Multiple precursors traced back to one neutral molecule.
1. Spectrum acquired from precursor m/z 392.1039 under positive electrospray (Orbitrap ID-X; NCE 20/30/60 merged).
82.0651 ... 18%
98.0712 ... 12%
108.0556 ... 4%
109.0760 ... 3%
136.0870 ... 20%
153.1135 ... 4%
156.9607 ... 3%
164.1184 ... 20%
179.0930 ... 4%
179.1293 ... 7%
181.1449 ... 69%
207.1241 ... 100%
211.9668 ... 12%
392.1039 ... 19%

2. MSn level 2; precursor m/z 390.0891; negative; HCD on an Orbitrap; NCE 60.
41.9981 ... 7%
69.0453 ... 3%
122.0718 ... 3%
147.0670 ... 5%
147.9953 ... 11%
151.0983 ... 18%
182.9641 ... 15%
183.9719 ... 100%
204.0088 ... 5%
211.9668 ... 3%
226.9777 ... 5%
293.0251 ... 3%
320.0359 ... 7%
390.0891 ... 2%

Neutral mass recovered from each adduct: 391.0966 from 392.1039 as [M+H]+; 391.0964 from 390.0891 as [M-H]-.
formula: C18H19Cl2N5O
fragments: from the [M+H]+ precursor, 207.1241 C10H15N4O+, 181.1449 C9H17N4+, 164.1184 C9H14N3+, 136.0870 C7H10N3+, 82.0651 C5H8N+
smiles: CCn1cnnc1C1CCN(C(=O)c2cc3c(Cl)c(Cl)ccc3[nH]2)CC1
name: 4,5-dichloro-2-[4-(4-ethyl-4H-1,2,4-triazol-3-yl)piperidine-1-carbonyl]-1H-indole
